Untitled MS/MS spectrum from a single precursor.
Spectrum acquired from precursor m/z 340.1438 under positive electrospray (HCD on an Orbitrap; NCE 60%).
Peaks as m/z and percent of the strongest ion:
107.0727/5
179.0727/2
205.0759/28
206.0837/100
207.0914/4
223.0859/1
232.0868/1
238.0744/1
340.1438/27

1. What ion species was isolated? [M+H]+
2. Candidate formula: C22H17N3O
3. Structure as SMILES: Cc1cccc(NC(=O)c2cc(-c3ccncc3)nc3ccccc23)c1
